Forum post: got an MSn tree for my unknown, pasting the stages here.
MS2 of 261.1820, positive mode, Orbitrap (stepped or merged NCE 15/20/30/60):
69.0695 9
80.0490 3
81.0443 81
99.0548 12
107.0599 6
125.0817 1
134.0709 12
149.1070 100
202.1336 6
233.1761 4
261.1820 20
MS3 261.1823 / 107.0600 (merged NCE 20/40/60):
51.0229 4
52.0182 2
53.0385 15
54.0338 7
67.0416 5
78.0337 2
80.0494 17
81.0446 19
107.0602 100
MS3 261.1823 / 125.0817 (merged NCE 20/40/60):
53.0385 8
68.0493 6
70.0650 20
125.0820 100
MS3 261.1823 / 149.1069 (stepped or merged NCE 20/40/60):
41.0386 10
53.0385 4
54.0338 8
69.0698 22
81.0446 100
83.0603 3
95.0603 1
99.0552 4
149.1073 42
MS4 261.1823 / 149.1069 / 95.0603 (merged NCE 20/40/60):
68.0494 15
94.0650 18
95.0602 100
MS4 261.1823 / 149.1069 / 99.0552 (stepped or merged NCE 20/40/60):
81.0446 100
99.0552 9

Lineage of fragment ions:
C13H21N6+, minus C7H14N4 gives C6H7N2+
C13H21N6+, minus C8H12N2 gives C5H9N4+
C13H21N6+, minus C4H8N4 gives C9H13N2+, minus C4H6 gives C5H7N2+
ADDUCT	[M+H]+
FORMULA	C13H20N6
SMILES	N(C)Cc1cn(Cc2ccn(C3CCCC3)n2)nn1
